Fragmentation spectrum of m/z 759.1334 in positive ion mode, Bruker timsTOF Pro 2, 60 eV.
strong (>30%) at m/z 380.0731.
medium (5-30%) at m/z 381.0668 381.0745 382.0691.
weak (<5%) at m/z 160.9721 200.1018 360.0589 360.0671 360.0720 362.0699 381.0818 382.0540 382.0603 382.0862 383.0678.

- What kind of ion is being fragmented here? [2M+H]+
- State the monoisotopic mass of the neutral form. 379.0636
- Composition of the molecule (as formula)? C14H16F3N3O2S2
- What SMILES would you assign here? Cc1ccc(S(=O)(=O)NCC2CCc3nc(C(F)(F)F)cn3C2)s1
- So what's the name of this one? 5-methyl-N-{[2-(trifluoromethyl)-5H,6H,7H,8H-imidazo[1,2-a]pyridin-6-yl]methyl}thiophene-2-sulfonamide
